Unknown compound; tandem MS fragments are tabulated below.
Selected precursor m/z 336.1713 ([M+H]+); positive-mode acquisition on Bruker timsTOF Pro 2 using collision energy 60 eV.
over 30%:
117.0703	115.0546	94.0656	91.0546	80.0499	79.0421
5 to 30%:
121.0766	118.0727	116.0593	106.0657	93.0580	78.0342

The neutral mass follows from [M+H]+ as 336.1713 - 1.0073 = 335.1640 Da.
There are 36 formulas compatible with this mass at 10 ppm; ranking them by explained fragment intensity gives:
C17H22FN3O3 -1.5 ppm, 98%
C20H21N3O2 +1.9 ppm, 98%
C17H25N3O2S -8.1 ppm, 98%
C13H18FN9O +6.5 ppm, 97%
C16H17N9 +9.9 ppm, 95%
Coverage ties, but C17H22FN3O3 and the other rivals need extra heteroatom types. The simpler C20H21N3O2 is right (+1.9 ppm; RDBE 12).
How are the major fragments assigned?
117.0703 C9H9+, loss of C11H13N3O2
115.0546 C9H7+, loss of C11H15N3O2
91.0546 C7H7+, loss of C13H15N3O2
80.0499 C5H6N+, loss of C15H16N2O2
79.0421 C5H5N+, loss of C15H17N2O2
Fragment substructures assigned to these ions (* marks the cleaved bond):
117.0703 *C1(c2ccccc2)CC1
115.0546 *C1(c2ccccc2)CC1
80.0499 *c1ccncc1
79.0421 *c1ccncc1
With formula C20H21N3O2, the structure that explains the spectrum is O=C(c1ccncc1)N1CCN(C(=O)C2(c3ccccc3)CC2)CC1.
